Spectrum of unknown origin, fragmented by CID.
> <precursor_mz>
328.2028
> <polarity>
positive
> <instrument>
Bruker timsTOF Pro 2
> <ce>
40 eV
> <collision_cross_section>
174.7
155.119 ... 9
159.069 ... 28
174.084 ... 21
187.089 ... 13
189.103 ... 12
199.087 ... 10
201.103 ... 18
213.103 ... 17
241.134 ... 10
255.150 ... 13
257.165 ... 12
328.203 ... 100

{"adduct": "[M+H]+", "neutral_mass": "327.1947", "precursor_ion": "C19H26N3O2+", "fragments": "255.150 C16H19N2O+; 213.103 C13H13N2O+; 201.103 C12H13N2O+; 187.089 C11H11N2O+; 159.069 C10H9NO+", "formula": "C19H25N3O2", "rdbe": "9", "groups": "amide; methoxy; benzene ring; pyridine; piperidine", "smiles": "COc1cccc2c(N3CCCC(CCC(N)=O)C3)c(C)cnc12", "name": "3-[1-(8-methoxy-3-methylquinolin-4-yl)piperidin-3-yl]propanamide"}
